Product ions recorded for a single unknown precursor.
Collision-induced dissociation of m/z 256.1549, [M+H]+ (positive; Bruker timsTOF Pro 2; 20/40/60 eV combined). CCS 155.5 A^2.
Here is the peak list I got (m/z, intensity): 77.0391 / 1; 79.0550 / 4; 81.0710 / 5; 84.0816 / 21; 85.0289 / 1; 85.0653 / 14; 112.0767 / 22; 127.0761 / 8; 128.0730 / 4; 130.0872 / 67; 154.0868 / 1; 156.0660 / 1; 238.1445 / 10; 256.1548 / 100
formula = C13H21NO4
smiles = O=C(O)C1CCCN(C(=O)CC2CCCCO2)C1
